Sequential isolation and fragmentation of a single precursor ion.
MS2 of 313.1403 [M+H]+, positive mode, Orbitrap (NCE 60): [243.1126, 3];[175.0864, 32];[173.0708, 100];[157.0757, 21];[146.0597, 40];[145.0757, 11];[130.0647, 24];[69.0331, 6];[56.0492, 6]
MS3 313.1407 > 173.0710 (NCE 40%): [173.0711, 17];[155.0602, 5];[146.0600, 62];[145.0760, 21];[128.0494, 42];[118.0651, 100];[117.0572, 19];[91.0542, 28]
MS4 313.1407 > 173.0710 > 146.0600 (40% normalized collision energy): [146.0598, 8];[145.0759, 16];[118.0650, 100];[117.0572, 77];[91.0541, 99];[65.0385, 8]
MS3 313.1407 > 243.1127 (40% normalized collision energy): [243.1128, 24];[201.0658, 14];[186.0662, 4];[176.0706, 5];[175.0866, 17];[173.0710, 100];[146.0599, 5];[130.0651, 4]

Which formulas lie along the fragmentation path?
C15H17N6O2+ -(C5H8N4O)-> C10H9N2O+ -(CHN)-> C9H8NO+
C15H17N6O2+ -(CH2N4)-> C14H15N2O2+
Q: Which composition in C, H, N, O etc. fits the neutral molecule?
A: C15H16N6O2
Q: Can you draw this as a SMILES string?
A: Cc1cc(=O)[nH]c2cc(NC(=O)CCCn3cnnn3)ccc12
